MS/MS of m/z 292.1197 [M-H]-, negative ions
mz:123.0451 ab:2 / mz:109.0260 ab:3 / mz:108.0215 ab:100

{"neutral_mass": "293.1263", "candidate_formulas": "C8H19N7O3S (-0.1 ppm), C15H19NO5 (+2.2 ppm), C9H20N5O4P (+5.8 ppm); 22 CHNOPSFCl formulas within 10 ppm", "formula": "C15H19NO5", "precursor_ion": "C15H18NO5-", "fragments": "108.0215 C6H4O2-", "smiles": "COc1ccccc1OC(C)C(=O)NC(C(=O)O)C1CC1", "instrument": "Bruker timsTOF Pro 2", "collision_energy": "60 eV", "ccs": "170.0"}
